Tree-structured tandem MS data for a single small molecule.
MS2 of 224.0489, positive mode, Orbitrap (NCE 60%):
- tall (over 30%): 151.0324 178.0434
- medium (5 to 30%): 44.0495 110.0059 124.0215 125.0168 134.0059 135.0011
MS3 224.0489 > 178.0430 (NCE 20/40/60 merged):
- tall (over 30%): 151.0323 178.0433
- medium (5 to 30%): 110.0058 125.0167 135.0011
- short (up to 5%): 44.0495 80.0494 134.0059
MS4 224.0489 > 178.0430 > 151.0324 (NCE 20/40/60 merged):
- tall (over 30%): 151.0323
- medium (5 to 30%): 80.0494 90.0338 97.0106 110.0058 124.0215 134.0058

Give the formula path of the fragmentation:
C9H10N3O2S+ -(CH2O2)-> C8H8N3S+ -(CHN)-> C7H7N2S+
Question: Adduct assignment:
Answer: [M+H]+
Question: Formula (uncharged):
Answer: C9H9N3O2S
Question: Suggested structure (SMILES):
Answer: CC(Nc1ncnc2sccc12)C(=O)O
